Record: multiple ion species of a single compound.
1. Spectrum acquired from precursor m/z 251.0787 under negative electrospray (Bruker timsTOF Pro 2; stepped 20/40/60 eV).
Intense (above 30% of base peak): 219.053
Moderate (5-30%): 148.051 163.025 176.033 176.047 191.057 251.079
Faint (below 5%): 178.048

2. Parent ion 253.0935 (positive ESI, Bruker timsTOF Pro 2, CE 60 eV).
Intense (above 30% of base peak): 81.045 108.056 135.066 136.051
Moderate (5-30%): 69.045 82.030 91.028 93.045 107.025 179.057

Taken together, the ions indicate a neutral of 252.0860 from 251.0787 as [M-H]-; 252.0862 from 253.0935 as [M+H]+.
Formula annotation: C10H12N4O4
Report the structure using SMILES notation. COC(=O)CCc1nc2c([nH]1)c(=O)[nH]c(=O)n2C
